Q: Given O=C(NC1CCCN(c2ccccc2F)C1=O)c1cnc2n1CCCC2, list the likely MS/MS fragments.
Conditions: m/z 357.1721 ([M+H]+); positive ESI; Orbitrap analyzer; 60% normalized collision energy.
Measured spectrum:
strong (>30%): 166.098 164.087 149.071
medium (5-30%): 123.092 167.082 122.040
weak (<5%): 81.045 122.084 218.130 125.035 121.076
